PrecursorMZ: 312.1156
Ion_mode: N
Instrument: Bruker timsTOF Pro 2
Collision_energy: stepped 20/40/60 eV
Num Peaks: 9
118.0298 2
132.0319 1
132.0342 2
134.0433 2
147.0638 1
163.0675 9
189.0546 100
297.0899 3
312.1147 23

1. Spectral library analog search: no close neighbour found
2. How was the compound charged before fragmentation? [M-H]-
3. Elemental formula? C17H16FN3O2
4. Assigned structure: COc1ccc(-c2nnc(NCc3ccc(F)c(C)c3)o2)cc1
